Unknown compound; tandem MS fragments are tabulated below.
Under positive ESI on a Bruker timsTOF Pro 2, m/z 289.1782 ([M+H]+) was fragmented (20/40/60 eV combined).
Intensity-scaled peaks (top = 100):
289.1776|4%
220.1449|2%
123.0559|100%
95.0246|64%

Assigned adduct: [M+H]+. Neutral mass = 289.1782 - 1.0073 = 288.1709 Da.
Candidates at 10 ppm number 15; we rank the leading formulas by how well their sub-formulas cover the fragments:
C11H21FN6O2 -0.3 ppm, 100%
C14H20N6O +3.7 ppm, 100%
C11H24N6OS -8.0 ppm, 100%
C12H25N4O2P -2.0 ppm, 99%
Tied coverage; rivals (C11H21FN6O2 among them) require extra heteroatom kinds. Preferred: C14H20N6O, +3.7 ppm, RDBE 8.
Which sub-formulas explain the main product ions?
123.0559 C6H7N2O+, loss of C8H14N4
95.0246 C4H3N2O+, loss of C10H18N4
Which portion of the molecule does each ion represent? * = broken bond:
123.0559 *C(=O)c1cnn(CC)c1
95.0246 *C(=O)c1cnn(*)c1
Result: 1-(1-ethyl-1H-pyrazole-4-carbonyl)-4-[(1H-1,2,3-triazol-1-yl)methyl]piperidine | C14H20N6O | c1(C(=O)N2CCC(Cn3ccnn3)CC2)cnn(CC)c1
